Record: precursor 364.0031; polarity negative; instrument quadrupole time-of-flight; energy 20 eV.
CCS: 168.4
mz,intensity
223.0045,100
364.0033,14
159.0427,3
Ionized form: [M-H]-. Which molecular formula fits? C14H11ClF3NO3S. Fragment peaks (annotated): 223.0045 C8H6F3O2S-, 159.0427 C8H6F3-. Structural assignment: Cc1ccc(S(=O)(=O)Nc2c(O)cccc2Cl)cc1C(F)(F)F.
